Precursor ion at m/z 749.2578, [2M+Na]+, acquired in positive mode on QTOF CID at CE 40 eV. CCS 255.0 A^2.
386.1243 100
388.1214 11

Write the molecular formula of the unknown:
C18H22ClN3O3
